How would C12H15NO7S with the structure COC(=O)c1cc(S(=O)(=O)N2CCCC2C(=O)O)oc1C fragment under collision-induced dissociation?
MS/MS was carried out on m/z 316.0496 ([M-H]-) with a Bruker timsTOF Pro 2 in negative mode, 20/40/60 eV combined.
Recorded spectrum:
+++ [30-100%]	139.040 [C7H7O3-] 203.002 [C7H7O5S-]
++ [5-30%]	114.056 [C5H8NO2-] 316.046
CCS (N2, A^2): 175.4
